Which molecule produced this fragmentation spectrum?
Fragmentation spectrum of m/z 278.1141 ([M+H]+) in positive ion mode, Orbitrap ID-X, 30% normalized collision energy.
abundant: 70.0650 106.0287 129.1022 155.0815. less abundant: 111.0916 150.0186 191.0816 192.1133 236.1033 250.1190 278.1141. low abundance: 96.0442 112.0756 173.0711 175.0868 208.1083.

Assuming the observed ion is [M+H]+, M is 278.1141 - 1.0073 = 277.1068 Da.
Exam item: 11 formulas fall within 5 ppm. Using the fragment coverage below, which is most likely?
C8H18F3N3O2S -1.3 ppm, 37%
C13H15N3O4 +2.0 ppm, 100%
C10H16FN3O5 -2.1 ppm, 76%
C11H17F2N3OS +2.8 ppm, 61%
With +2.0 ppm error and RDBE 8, C13H15N3O4 fits the fragments better than the alternatives.
Peak-by-peak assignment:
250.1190 C12H16N3O3+, loss of carbon monoxide (CO)
192.1133 C10H14N3O+, loss of C3H2O3
155.0815 C7H11N2O2+, loss of C6H5NO2
129.1022 C6H13N2O+, loss of C7H3NO3
111.0916 C6H11N2+, loss of C7H5NO4
106.0287 C6H4NO+, loss of C7H12N2O3
70.0650 C4H8N+, loss of C9H8N2O4; pyrrolinium (proline/pyrrolidine immonium)
Identified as c1(C(=O)O)ccc(C(=O)N2CCC(NC(C)=O)C2)cn1 (molecular formula C13H15N3O4).
